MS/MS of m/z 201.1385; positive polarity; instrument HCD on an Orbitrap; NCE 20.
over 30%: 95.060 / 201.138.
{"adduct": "[M+H]+", "neutral_mass": "200.1313", "formula": "C13H16N2", "precursor_ion": "C13H17N2+", "class": "Benzene and substituted derivatives / Xylenes", "smiles": "Cc1cccc(C(C)c2cnc[nH]2)c1C", "name": "4-[(1S)-1-(2,3-dimethylphenyl)ethyl]-1H-imidazole"}
